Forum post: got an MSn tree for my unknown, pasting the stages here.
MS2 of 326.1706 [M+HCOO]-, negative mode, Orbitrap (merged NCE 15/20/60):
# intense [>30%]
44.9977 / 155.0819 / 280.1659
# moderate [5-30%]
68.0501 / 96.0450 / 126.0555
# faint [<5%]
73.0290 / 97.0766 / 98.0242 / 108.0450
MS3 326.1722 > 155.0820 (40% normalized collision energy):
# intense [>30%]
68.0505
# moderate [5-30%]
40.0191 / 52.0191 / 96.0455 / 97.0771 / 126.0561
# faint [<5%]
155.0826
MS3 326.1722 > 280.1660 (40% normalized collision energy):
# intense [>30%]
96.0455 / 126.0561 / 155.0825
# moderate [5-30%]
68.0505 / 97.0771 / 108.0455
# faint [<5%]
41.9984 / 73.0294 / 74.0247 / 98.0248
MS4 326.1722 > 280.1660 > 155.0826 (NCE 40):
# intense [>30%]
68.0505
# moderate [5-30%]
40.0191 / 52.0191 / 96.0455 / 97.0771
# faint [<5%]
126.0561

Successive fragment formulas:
C15H24N3O5- -(C8H13NO3)-> C7H11N2O2-
C15H24N3O5- -(CH2O2)-> C14H22N3O3- -(C7H11NO)-> C7H11N2O2-
{"formula": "C14H23N3O3", "name": "N-cyclohexyl-3-oxo-1-oxa-4,8-diazaspiro[4.5]decane-8-carboxamide", "smiles": "O=C1COC2(CCN(C(=O)NC3CCCCC3)CC2)N1"}
